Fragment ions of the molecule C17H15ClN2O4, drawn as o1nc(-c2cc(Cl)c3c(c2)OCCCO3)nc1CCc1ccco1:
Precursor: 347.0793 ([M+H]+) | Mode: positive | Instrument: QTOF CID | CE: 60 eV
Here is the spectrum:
81.034 (Intensität 999) [C5H5O+]
91.055 (Intensität 68)
99.000 (Intensität 91) [C5H4Cl+]
112.979 (Intensität 145) [C5H2ClO+]
140.974 (Intensität 211) [C6H2ClO2+]
154.989 (Intensität 24) [C7H4ClO2+]
225.043 (Intensität 38) [C10H10ClN2O2+]
Ion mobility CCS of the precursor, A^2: 178.4
